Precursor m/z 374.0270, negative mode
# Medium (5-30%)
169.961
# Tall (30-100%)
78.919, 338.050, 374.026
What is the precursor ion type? [M+Cl]-. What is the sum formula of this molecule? C14H18BrN3O2. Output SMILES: NC(=O)C1CCN(CC(=O)Nc2ccc(Br)cc2)CC1. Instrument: Orbitrap ID-X. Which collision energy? NCE 15/20/60 merged.
